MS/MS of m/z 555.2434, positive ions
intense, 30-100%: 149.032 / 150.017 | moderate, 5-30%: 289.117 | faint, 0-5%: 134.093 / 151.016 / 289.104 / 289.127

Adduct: [2M+Na]+
Neutral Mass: 266.1267
Formula: C13H18N2O4
Rdbe: 6
Smiles: Cc1ocnc1C(=O)NC1(C(=O)O)CCC(C)CC1
Instrument: Bruker timsTOF Pro 2
Collision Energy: 60 eV
Ccs: 234.3
